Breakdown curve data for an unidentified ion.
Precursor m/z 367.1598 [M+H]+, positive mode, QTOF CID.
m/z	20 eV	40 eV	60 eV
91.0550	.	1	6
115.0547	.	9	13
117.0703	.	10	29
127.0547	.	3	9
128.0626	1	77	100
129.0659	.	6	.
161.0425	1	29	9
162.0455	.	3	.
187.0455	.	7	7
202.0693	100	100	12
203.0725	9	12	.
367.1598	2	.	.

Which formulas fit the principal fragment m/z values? 202.0693 C12H12NS+
Formula: C20H22N4OS
Resolved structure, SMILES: C#CCCC1(CCC(=O)NC(C)c2ccc(-c3csc(C)n3)cc2)N=N1
